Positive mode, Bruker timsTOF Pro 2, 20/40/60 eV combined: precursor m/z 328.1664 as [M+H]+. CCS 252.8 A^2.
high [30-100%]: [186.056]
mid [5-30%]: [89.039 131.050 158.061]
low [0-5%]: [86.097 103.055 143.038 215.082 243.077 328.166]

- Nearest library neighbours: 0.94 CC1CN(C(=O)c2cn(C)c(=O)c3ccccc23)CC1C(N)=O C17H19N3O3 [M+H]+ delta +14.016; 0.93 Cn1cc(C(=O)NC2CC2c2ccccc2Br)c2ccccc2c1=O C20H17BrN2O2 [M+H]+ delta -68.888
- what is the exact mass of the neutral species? 327.1583
- what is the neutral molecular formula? C18H21N3O3
- Any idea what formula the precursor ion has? C18H22N3O3+
- Can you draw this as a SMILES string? Cn1cc(C(=O)NCC(=O)NC2CCCC2)c2ccccc2c1=O
- Chemical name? N-cyclopentyl-2-[(2-methyl-1-oxo-1,2-dihydroisoquinolin-4-yl)formamido]acetamide
